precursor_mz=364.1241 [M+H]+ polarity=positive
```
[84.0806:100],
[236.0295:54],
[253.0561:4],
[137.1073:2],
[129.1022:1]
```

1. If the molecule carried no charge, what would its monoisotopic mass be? 363.1172
2. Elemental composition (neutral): C18H22ClN3OS
3. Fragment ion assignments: 253.0561 C12H14ClN2S+, 236.0295 C12H11ClNS+, 84.0806 C5H10N+
4. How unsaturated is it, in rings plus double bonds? 9
5. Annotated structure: Cc1sc(C(C)NC(=O)C2CCCCN2)nc1-c1ccc(Cl)cc1
6. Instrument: Orbitrap ID-X
7. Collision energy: NCE 30%
